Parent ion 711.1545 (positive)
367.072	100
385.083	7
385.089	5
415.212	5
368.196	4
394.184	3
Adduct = [2M+Na]+
Formula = C17H16N2O4S
Fragments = 367.072 C17H16N2NaO4S+
Instrument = Bruker timsTOF Pro 2
Collision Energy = 20 eV
Ccs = 256.2
